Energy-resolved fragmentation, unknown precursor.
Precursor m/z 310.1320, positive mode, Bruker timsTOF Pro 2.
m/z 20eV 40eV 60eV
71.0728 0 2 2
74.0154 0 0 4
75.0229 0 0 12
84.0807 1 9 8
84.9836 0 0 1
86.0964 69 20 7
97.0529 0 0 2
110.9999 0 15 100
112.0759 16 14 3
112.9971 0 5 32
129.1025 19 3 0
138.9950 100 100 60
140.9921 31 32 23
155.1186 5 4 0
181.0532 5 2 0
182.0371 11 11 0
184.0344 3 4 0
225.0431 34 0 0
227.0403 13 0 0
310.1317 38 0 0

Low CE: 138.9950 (C7H4ClO+) most intense. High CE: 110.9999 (C6H4Cl+) most intense.
adduct: [M+H]+
fragments: 225.0431 C10H10ClN2O2+; 182.0371 C9H9ClNO+; 138.9950 C7H4ClO+; 129.1025 C6H13N2O+; 112.0759 C6H10NO+; 110.9999 C6H4Cl+; 86.0964 C5H12N+; 75.0229 C6H3+
formula: C15H20ClN3O2
smiles: C=C(C)CN(C)C(=O)NCCNC(=O)c1ccc(Cl)cc1
